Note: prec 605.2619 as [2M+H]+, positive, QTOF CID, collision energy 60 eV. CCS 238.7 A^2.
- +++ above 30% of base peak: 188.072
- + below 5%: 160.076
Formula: C16H18N2O4
Fragments: 188.072 C11H10NO2+
Smiles: O=C(O)C1CCCN1C(=O)c1ccc(N2CCCC2=O)cc1
